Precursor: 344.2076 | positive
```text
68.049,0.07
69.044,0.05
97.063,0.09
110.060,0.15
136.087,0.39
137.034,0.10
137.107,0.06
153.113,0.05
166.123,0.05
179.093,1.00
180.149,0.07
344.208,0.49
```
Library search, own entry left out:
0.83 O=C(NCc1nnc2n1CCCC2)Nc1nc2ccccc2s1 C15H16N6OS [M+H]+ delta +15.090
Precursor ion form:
[M+H]+
Elemental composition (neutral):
C18H25N5O2
What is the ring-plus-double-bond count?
9
Predicted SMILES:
Cc1nc2n(n1)CC(NC(=O)Nc1cccc(OCC(C)C)c1)CC2
Which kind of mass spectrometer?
Orbitrap ID-X
Which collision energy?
stepped or merged NCE 20/45/60
